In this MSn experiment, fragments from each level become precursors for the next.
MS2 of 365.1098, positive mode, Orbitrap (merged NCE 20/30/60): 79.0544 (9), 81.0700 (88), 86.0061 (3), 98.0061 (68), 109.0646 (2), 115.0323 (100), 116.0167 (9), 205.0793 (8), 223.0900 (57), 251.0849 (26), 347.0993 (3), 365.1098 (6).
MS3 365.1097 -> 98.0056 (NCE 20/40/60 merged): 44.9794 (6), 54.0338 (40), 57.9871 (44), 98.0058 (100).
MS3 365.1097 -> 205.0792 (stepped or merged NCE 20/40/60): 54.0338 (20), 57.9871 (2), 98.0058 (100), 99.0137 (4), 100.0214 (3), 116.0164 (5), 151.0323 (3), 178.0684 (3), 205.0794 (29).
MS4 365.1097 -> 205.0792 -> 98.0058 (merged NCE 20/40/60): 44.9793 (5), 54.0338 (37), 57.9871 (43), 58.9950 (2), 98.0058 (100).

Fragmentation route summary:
C16H21N4O2S2+ -(C12H17N3O2S)-> C4H4NS+
C16H21N4O2S2+ -(C5H8N2O2S)-> C11H13N2S+ -(C7H9N)-> C4H4NS+
Adduct	[M+H]+
Formula	C16H20N4O2S2
Smiles	O=C(NCc1nccs1)C1CCC(C(=O)NCc2nccs2)CC1
